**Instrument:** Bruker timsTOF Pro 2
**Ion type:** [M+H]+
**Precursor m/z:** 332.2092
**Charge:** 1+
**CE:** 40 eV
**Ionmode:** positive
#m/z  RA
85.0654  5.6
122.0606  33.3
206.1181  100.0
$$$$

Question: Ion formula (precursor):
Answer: C17H26N5O2+
Question: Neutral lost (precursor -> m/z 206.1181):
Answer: C5H10N4
Question: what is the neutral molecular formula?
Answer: C17H25N5O2
Question: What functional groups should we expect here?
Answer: amide
Question: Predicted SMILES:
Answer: Cc1nnc(C(C)NC(=O)c2cc(C)n(C3CCCOC3)c2C)[nH]1
